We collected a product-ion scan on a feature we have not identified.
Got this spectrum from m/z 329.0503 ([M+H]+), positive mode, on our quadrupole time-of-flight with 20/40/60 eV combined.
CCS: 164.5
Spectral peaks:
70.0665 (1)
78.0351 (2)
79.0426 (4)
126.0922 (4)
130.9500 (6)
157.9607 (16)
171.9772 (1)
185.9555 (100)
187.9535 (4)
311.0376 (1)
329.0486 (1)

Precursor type [M+H]+; M(neutral) = 329.0503 - 1.0073 = 328.0430 Da.
Elemental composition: C13H17BrN2O3, +2.3 ppm, RDBE 6.
Here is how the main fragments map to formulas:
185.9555 C6H5BrNO+, loss of C7H13NO2
157.9607 C5H5BrN+, loss of C8H13NO3
126.0922 C7H12NO+, loss of C6H6BrNO2
79.0426 C5H5N+, loss of C8H13BrNO3
Matched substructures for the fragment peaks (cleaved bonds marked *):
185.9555 *C(=O)c1cc(Br)cn1C
157.9607 *c1cc(Br)cn1C
79.0426 *c1cc(*)n(C)c1
All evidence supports C13H17BrN2O3 with the connectivity CC(CN(C(=O)c1cc(Br)cn1C)C1CC1)C(=O)O.
